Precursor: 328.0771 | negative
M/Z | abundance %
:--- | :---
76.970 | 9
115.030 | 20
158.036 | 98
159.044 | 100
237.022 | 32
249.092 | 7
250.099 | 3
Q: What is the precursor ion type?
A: [M-H]-
Q: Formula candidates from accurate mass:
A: C10H14F3N3O6 (+2.8 ppm), C12H14F2N5O2P (-2.9 ppm), C16H15N3O3S (+2.9 ppm), C8H11F4N7O3 (-4.8 ppm); 34 CHNOPSFCl formulas within 5 ppm
Q: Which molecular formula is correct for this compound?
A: C16H15N3O3S
Q: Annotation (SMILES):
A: CS(=O)(=O)Nc1ccc2ncn(Cc3ccccc3)c(=O)c2c1
Q: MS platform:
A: Orbitrap ID-X
Q: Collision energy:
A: NCE 60%
